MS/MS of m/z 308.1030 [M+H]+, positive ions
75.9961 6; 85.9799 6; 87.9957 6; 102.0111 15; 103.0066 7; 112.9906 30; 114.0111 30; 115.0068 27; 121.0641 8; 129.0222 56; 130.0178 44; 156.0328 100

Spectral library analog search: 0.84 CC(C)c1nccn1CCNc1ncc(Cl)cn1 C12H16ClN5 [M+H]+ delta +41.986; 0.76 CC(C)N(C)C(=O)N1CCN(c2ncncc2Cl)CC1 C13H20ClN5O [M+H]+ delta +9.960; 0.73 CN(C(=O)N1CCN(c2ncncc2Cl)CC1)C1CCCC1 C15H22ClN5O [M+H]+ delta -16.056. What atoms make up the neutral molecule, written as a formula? C12H14ClN7O. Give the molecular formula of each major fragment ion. 156.0328 C6H7ClN3+, 130.0178 C4H5ClN3+, 115.0068 C4H4ClN2+, 112.9906 C4H2ClN2+. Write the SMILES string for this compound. CN1CCn2c(CN(C)c3ncc(Cl)cn3)nnc2C1=O. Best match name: 3-{[(5-chloropyrimidin-2-yl)(methyl)amino]methyl}-7-methyl-5H,6H,7H,8H-[1,2,4]triazolo[4,3-a]pyrazin-8-one. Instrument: Bruker timsTOF Pro 2. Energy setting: 60 eV. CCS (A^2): 169.6.
